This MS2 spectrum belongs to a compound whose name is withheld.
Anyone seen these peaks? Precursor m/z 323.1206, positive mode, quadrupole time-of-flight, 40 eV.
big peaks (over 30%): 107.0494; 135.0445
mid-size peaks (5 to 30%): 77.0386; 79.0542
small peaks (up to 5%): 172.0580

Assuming [M+H]+, what neutral mass results? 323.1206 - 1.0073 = 322.1133 Da.
Taking C16H16F2N2O3 from the 61 candidates at 10 ppm (+1.3 ppm error, RDBE 9).
Taking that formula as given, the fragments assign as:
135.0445 C8H7O2+, loss of C8H10F2N2O
107.0494 C7H7O+, loss of C9H10F2N2O2
79.0542 C6H7+, loss of C10H10F2N2O3
77.0386 C6H5+, loss of C10H12F2N2O3; phenyl
Spectrum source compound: Cc1ccc(C(=O)NCc2cccc(OCC(F)F)n2)cc1O, C16H16F2N2O3.
